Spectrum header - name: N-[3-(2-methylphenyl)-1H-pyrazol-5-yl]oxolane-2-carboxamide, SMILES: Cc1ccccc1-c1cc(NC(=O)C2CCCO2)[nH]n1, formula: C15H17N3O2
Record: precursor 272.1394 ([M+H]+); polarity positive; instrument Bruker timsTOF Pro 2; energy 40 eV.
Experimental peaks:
{"mass_to_charge": [71.0499,130.0660,132.0816,157.0773,174.1035,184.0886,200.0828], "intensity": [7,10,16,11,100,15,20], "ion": ["C4H7O+","","","C10H9N2+","C10H12N3+","C11H10N3+","C11H10N3O+"]}
